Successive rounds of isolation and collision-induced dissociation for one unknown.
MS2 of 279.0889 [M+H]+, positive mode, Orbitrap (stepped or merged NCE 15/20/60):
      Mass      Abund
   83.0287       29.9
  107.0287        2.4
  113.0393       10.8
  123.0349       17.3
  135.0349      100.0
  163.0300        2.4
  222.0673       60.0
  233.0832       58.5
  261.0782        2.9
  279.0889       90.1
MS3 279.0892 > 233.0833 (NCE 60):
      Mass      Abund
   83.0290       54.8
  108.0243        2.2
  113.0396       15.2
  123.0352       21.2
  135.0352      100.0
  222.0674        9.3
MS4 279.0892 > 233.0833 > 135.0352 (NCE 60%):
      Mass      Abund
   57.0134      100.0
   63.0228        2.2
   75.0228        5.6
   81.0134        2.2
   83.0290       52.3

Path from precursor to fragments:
C12H12FN4O3+ -(CH2O2)-> C11H10FN4O+
Q: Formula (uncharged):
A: C12H11FN4O3
Q: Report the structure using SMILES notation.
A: Cc1nc(C(=O)NCC(=O)O)nn1-c1ccc(F)cc1
